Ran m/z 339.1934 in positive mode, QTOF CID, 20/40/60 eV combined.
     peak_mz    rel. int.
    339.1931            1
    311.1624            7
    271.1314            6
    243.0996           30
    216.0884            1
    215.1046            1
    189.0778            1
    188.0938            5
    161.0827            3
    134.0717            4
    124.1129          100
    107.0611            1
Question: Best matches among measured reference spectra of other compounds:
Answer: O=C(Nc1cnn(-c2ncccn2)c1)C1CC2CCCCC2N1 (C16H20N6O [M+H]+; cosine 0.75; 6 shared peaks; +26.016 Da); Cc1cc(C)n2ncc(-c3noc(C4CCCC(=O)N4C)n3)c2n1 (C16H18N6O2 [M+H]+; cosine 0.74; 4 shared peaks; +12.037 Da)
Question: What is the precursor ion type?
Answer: [M+H]+
Question: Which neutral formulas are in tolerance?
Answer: C15H23FN6O2 (-1.6 ppm), C18H22N6O (+1.8 ppm), C17H32ClFOS (+4.4 ppm), C15H28F2N2O2S (+6.4 ppm), C14H28ClFN4O2 (-7.0 ppm); 36 CHNOPSFCl formulas within 10 ppm
Question: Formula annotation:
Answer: C18H22N6O
Question: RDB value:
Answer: 11
Question: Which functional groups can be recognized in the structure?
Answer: tertiary amine; pyrazole; pyrimidine
Question: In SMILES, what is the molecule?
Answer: Cc1cc(C)n2ncc(-c3noc(C4CCN4C4CCCC4)n3)c2n1
